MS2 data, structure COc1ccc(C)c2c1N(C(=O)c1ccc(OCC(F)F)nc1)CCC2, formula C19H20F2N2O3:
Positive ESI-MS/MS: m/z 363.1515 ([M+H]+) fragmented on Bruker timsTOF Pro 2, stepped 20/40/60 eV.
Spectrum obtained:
  363.1524  100 = C19H21F2N2O3+
  186.0367  57 = C8H6F2NO2+
  162.0919  28 = C10H12NO+
  159.0496  20 = C7H7F2NO+
  177.1154  13
  122.0241  8 = C6H4NO2+
  158.0420  6 = C7H6F2NO+
  176.1076  6
  303.1308  5 = C17H17F2N2O+
  238.1084  5 = C15H14N2O+
Ion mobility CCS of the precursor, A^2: 183.5
